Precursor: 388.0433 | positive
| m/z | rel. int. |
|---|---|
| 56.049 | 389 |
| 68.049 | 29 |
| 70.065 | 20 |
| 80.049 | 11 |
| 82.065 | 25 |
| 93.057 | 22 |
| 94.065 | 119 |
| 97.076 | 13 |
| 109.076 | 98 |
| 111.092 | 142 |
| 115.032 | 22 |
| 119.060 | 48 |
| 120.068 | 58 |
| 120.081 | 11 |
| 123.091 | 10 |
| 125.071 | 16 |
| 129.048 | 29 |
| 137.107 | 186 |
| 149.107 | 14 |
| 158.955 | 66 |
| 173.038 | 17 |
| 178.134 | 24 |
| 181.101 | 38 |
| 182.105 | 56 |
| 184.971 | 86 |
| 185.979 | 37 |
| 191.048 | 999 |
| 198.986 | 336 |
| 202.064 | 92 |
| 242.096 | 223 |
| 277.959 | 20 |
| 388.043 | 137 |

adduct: [M+H]+
neutral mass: 387.0365
formula: C13H18BrN5O2S
fragments: 242.096 C10H16N3O2S+, 198.986 C7H8BrN2+, 111.092 C6H11N2+, 94.065 C6H8N+, 56.049 C3H6N+
smiles: CCn1cc(S(=O)(=O)N2CC(Cn3cc(Br)cn3)C2)nc1C
instrument: Orbitrap ID-X
collision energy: NCE 45%
